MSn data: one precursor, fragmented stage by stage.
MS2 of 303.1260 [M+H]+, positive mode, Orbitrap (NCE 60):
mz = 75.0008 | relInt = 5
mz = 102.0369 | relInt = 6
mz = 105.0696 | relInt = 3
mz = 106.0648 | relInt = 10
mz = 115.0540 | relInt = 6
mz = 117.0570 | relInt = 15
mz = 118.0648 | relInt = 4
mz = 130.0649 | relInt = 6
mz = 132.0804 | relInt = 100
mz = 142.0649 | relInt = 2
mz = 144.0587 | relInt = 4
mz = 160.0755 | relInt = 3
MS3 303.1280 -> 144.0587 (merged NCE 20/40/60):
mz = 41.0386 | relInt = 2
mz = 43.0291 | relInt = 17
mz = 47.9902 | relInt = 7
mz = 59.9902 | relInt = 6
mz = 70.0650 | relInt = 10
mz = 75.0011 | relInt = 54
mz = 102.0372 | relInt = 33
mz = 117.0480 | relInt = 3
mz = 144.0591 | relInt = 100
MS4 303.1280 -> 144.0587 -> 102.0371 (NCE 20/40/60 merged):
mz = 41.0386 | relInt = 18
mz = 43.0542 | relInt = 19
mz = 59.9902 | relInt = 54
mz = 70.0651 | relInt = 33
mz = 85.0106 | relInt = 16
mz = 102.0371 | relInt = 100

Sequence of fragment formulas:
C15H19N4OS+ -(C10H9NO)-> C5H10N3S+ -(CH2N2)-> C4H8NS+
Question: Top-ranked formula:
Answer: C15H18N4OS
Question: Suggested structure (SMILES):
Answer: CCCc1nsc(NC2CCc3ccccc3NC2=O)n1
